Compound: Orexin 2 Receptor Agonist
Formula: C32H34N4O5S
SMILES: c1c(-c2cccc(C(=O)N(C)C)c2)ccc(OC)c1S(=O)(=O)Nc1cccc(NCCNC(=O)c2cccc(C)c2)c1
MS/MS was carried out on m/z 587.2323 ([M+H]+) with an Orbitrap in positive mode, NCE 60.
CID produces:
**Big peaks, 30-100%** 119.0489, 121.0758, 133.0758, 134.0836, 162.0912
**Mid-size peaks, 5-30%** 91.0539, 109.0645
**Small peaks, 0-5%** 251.1182
